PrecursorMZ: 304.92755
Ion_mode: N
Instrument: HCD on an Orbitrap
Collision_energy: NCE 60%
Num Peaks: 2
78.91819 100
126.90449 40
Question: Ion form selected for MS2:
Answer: [M-H]-
Question: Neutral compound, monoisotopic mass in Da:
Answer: 305.9350
Question: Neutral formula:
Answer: C13H7BrO2S
Question: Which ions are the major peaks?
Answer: 78.91819 Br-
Question: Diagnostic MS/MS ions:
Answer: 78.91819 = bromide
Question: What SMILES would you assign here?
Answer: O=C(O)c1sc2c(ccc3ccccc32)c1Br
